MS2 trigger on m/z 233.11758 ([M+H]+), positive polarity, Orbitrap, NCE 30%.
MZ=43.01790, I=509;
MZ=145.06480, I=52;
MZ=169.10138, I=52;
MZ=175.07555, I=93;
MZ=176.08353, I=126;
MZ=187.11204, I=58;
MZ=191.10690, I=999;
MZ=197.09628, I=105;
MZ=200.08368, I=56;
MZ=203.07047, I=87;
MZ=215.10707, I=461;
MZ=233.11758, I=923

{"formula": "C14H16O3", "fragments": "215.10707 C14H15O2+, 191.10690 C12H15O2+, 43.01790 C2H3O+", "neutral_losses": "H2O (water) to 215.10707", "smiles": "COc1cc2c(cc1C(C)=O)C=CC(C)(C)O2", "name": "Encecalin"}
